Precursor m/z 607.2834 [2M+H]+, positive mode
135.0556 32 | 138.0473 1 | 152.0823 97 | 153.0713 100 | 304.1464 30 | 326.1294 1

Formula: C16H18FN3O2
Precursor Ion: C32H37F2N6O4+
Fragments: 153.0713 C9H10FO+, 152.0823 C7H10N3O+, 135.0556 C7H7N2O+
Smiles: COc1ccc(F)cc1C(C)NC(=O)c1cc2n(n1)CCC2
Instrument: Bruker timsTOF Pro 2
Collision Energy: 40 eV
Ccs: 243.2
